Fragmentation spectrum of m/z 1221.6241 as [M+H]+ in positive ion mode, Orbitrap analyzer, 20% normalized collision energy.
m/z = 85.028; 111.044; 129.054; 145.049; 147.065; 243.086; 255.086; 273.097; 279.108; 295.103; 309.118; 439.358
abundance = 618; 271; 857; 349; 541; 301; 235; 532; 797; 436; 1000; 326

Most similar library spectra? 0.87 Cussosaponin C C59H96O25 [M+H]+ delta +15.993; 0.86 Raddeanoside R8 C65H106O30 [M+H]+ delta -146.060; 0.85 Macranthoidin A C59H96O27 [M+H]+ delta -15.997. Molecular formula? C59H96O26. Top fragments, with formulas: 309.118 C12H21O9+; 279.108 C11H19O8+; 147.065 C6H11O4+; 129.054 C6H9O3+; 85.028 C4H5O2+. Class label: Prenol lipids. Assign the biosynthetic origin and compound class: Terpenoids > Triterpenoids. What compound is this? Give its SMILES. CC1OC(OC2C(CO)OC(OCC3OC(OC(=O)C45CCC(C)(C)CC4C4=CCC6C7(C)CCC(OC8OCC(O)C(O)C8OC8OC(CO)C(O)C(O)C8O)C(C)(C)C7CCC6(C)C4(C)CC5)C(O)C(O)C3O)C(O)C2O)C(O)C(O)C1O. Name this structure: Ciwujianoside A1. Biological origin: Eleutherococcus senticosus, Anemone flaccida, Caulophyllum thalictroides.
